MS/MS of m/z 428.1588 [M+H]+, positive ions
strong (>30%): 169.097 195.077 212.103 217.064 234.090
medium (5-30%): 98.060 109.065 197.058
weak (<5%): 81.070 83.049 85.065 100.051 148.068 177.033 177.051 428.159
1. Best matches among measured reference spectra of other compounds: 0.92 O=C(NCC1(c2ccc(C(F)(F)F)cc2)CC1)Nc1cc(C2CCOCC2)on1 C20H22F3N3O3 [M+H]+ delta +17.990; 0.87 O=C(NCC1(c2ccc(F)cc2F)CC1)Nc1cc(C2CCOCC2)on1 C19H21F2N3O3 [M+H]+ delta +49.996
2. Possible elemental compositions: C20H21F4N3O3 (-0.9 ppm), C20H22ClN7O2 (-1.9 ppm), C14H27Cl2N7O4 (+3.2 ppm), C21H25N5OS2 (+3.4 ppm); 88 CHNOPSFCl formulas within 5 ppm
3. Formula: C20H21F4N3O3
4. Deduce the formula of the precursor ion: C20H22F4N3O3+
5. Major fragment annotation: 234.090 C11H12F4N+, 217.064 C11H9F4+, 212.103 C9H14N3O3+, 195.077 C9H11N2O3+, 169.097 C8H13N2O2+
6. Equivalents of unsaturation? 10
7. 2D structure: C1COCCC1c1cc(NC(=O)NCC2(c3cc(F)cc(C(F)(F)F)c3)CC2)no1
8. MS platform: Orbitrap ID-X
9. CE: 30% (normalized)
